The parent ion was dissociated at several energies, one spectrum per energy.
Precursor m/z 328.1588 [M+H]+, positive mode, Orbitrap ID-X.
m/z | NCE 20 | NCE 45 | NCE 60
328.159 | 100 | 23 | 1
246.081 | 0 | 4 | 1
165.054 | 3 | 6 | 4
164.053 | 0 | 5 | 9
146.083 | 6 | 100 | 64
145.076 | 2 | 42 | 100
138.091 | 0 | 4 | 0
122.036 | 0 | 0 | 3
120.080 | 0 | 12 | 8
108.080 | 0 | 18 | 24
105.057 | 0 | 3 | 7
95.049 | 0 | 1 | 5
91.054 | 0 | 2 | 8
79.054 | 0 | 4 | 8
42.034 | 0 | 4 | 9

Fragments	120.080 C8H10N+, 108.080 C7H10N+
Formula	C17H21N5S
Smiles	c12nnc(C3CCCCC3)n1nc(-c1cccc(N(C)C)c1)s2
